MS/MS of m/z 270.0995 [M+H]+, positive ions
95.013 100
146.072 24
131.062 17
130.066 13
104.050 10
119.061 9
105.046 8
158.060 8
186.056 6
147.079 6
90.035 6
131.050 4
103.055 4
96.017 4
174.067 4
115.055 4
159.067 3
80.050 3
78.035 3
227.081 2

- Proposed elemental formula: C13H11N5O2
- Proposed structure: Cc1nnnn1-c1cccc(NC(=O)c2ccco2)c1
- What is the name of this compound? N-[3-(5-methyl-1H-1,2,3,4-tetrazol-1-yl)phenyl]furan-2-carboxamide
- Which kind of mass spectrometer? Bruker timsTOF Pro 2
- Energy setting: 40 eV
- CCS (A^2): 165.5
